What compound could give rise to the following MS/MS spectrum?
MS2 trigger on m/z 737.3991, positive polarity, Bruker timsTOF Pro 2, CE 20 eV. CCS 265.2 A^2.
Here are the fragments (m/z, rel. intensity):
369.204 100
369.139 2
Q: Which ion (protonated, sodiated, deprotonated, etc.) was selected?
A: [2M+H]+
Q: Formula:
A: C19H24N6O2
Q: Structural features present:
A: amide, urea, benzene ring, piperazine
Q: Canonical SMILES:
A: CC(C)CN1CC2CN(C(=O)c3ccc(-c4ncn[nH]4)cc3)CCN2C1=O
